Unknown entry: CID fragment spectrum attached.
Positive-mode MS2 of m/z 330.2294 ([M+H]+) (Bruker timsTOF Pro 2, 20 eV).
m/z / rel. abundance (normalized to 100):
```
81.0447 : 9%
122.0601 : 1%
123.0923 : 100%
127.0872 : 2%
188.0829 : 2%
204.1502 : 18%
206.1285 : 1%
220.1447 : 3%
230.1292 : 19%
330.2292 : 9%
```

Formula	C18H27N5O
Smiles	CC(C)n1cc(CN2CCCN(C(=O)c3cccn3C)CC2)cn1
Name	1-(1-methyl-1H-pyrrole-2-carbonyl)-4-{[1-(propan-2-yl)-1H-pyrazol-4-yl]methyl}-1,4-diazepane
